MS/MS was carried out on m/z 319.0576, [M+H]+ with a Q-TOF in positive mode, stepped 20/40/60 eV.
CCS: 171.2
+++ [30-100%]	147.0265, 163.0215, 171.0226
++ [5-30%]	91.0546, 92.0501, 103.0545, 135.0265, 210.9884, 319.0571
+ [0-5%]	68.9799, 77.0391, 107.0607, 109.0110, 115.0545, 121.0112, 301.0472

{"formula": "C15H14N2O2S2", "fragments": "147.0265 C9H7S+, 135.0265 C8H7S+, 92.0501 C6H6N+", "smiles": "Cc1sc2ccccc2c1S(=O)(=O)NCc1ccccn1"}
